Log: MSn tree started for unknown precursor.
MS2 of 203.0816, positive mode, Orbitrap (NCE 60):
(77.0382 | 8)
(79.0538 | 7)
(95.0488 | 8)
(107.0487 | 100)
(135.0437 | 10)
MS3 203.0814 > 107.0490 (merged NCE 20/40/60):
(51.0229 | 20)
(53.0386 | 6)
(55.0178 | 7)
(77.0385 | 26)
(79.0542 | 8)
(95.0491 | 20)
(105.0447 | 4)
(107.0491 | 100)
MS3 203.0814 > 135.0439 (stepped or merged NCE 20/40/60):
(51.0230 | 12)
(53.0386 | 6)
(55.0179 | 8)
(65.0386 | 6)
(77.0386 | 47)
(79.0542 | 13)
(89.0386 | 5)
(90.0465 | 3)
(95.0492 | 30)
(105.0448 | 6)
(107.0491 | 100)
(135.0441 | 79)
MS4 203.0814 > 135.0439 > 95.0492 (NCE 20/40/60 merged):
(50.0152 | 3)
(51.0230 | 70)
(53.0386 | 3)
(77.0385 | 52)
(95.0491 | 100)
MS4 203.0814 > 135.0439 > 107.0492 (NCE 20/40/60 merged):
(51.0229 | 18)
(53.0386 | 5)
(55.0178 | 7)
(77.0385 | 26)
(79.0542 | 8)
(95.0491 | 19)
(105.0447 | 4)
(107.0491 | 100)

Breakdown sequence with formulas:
C11H11N2O2+ -(C4H4N2O)-> C7H7O+
C11H11N2O2+ -(C3H4N2)-> C8H7O2+ -(C2O)-> C6H7O+
C11H11N2O2+ -(C3H4N2)-> C8H7O2+ -(CO)-> C7H7O+
Note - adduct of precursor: [M+H]+. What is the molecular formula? C11H10N2O2. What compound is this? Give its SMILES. O=C(O)c1ccc(Cn2ccnc2)cc1.
